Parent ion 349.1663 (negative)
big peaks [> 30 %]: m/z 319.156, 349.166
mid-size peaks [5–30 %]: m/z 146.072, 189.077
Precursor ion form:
[M-H]-
Formula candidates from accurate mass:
C20H22N4O2 (-2.0 ppm), C12H24ClFN8O (-2.8 ppm), C17H31FO2S2 (-3.9 ppm); 25 CHNOPSFCl formulas within 5 ppm
Provide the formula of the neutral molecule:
C20H22N4O2
Give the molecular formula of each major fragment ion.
319.156 C19H19N4O-; 189.077 C9H9N4O-; 146.072 C8H8N3-
Structure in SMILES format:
Cc1cc(C(=O)N2CCC(CO)(c3ccccc3)C2)c2c(C)[nH]nc2n1
Instrument:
Orbitrap ID-X
CE:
20% (normalized)
